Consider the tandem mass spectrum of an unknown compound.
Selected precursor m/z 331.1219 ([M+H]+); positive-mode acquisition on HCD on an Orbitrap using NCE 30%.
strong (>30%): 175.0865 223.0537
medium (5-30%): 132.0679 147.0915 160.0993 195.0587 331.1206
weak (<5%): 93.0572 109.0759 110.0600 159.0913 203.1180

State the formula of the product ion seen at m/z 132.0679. C8H8N2+. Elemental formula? C16H18N4O2S. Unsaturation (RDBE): 10. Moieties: amide, thioether, pyridine, pyrimidine. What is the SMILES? Cc1nc2n(c(=O)c1C)C(CC(=O)NCc1ccccn1)CS2.
